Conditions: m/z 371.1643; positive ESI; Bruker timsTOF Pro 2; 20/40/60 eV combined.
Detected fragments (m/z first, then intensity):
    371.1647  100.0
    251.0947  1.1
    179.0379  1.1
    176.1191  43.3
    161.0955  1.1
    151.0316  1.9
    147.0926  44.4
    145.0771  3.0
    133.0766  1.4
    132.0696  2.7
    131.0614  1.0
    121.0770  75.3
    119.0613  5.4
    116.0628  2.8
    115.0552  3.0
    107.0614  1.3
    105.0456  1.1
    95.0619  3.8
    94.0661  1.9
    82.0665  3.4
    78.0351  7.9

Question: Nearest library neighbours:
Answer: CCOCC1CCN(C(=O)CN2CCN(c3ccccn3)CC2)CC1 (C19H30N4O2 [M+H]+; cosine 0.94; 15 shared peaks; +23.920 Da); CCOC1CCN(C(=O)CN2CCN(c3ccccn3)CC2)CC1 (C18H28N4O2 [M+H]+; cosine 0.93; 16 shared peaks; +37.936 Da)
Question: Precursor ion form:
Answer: [M+H]+
Question: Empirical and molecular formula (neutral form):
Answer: C20H23ClN4O
Question: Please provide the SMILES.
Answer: O=C(CN1CCN(c2ccccn2)CC1)NC1(c2ccccc2Cl)CC1
